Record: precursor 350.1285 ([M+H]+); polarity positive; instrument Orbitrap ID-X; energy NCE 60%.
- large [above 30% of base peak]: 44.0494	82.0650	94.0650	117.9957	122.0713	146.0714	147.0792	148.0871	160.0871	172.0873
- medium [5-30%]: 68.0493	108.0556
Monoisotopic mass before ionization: 349.1209
Which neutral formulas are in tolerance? C23H15N3O (-0.8 ppm), C15H19N5O3S (+1.0 ppm), C10H22F3N5OS2 (-1.6 ppm), C17H20ClF4N (-2.3 ppm), C18H15F4N3 (+2.9 ppm); 41 CHNOPSFCl formulas within 5 ppm
Top-ranked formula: C15H19N5O3S
Key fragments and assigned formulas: 160.0871 C9H10N3+, 117.9957 C3H4NO2S+, 94.0650 C6H8N+
Index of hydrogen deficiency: 9
Which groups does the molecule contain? sulfonamide; pyrrolidine
SMILES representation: Cc1noc(C)c1S(=O)(=O)N1CC2CN(c3cnccn3)CC2C1
